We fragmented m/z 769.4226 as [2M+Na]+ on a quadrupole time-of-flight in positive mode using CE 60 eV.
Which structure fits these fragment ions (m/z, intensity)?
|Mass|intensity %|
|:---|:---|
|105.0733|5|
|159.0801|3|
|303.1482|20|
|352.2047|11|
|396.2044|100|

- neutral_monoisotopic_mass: 373.2154
- Empirical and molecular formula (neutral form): C24H27N3O
- Main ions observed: 396.2044 C24H27N3NaO+
- Groups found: urea, benzene ring
- Report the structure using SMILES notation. Cc1ccc(CN(C(=O)NCc2cccn2C)C2CCc3ccccc32)cc1
